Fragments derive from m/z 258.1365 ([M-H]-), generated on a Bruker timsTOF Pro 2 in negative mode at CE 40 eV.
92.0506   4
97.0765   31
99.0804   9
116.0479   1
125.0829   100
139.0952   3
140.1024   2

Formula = C13H17N5O
Precursor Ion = C13H16N5O-
Groups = amide, benzene ring
Smiles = CC(C)(C)c1nnnn1CC(=O)Nc1ccccc1
Name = 2-(5-tert-butyl-1H-1,2,3,4-tetrazol-1-yl)-N-phenylacetamide
